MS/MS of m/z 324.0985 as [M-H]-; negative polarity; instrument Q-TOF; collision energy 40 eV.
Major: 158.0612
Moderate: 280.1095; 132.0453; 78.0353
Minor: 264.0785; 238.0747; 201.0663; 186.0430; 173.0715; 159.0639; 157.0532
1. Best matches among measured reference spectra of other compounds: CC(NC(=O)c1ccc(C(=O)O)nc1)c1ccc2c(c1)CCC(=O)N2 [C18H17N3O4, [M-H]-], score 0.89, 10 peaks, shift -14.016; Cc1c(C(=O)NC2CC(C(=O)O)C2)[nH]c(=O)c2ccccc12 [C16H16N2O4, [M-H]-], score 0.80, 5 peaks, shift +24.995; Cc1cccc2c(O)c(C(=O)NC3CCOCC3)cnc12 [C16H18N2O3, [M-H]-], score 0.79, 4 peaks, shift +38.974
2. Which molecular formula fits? C17H15N3O4
3. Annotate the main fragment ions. 280.1095 C16H14N3O2-, 201.0663 C11H9N2O2-, 186.0430 C10H6N2O2-, 173.0715 C10H9N2O-, 158.0612 C10H8NO-, 157.0532 C10H7NO-, 132.0453 C8H6NO-, 78.0353 C5H4N-
4. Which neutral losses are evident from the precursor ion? CO2 (carbon dioxide) to 280.1095
5. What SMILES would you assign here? CC(NC(=O)c1ccc(C(=O)O)nc1)c1ccc2c(c1)CC(=O)N2
6. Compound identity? 5-{[1-(2-oxo-2,3-dihydro-1H-indol-5-yl)ethyl]carbamoyl}pyridine-2-carboxylic acid
